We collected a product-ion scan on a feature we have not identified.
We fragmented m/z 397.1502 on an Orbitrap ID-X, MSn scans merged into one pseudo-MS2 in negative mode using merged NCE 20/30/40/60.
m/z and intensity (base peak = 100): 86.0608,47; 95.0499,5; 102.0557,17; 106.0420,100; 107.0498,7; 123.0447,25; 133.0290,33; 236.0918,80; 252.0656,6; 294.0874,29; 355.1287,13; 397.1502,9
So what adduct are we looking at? [M-H]-. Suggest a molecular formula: C20H22N4O5. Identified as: Camostat Mesilate. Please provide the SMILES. CN(C)C(=O)COC(=O)Cc1ccc(OC(=O)c2ccc(N=C(N)N)cc2)cc1.
